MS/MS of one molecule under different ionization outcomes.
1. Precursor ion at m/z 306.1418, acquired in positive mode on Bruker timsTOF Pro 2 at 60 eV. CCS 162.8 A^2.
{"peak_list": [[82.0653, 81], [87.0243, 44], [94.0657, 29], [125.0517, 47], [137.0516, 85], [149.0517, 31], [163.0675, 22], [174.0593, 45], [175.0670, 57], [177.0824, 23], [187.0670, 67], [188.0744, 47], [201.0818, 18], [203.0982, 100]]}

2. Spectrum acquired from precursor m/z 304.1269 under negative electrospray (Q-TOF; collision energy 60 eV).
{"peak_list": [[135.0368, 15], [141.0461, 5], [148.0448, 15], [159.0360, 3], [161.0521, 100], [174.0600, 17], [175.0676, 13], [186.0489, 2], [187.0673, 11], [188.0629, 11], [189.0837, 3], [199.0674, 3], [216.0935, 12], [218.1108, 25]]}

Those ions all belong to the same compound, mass 305.1345 from 306.1418 as [M+H]+, 305.1342 from 304.1269 as [M-H]-.
formula: C16H17F2N3O
fragments: from the [M+H]+ precursor, 203.0982 C12H12FN2+; 188.0744 C11H9FN2+; 187.0670 C11H8FN2+; 175.0670 C10H8FN2+; 82.0653 C5H8N+
smiles: O=C(C1CC1F)N1CCC(c2nc3c(F)cccc3[nH]2)CC1
